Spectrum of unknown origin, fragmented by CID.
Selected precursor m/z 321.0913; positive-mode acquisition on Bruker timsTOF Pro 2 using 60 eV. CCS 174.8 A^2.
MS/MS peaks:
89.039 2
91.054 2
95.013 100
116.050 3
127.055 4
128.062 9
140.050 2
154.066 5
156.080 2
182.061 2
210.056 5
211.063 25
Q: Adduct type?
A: [M+H]+
Q: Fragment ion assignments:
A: 211.063 C13H9NO2+, 210.056 C13H8NO2+, 154.066 C11H8N+, 95.013 C5H3O2+
Q: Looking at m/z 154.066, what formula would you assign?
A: C11H8N+
Q: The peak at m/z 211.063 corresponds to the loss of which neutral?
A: C2H8NO2S
Q: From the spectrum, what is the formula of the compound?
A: C15H16N2O4S
Q: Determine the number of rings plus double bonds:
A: 9
Q: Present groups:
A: amide; sulfonamide; benzene ring; furan
Q: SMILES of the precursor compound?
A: CCNS(=O)(=O)c1ccc2c(c1)N(C(=O)c1ccco1)CC2
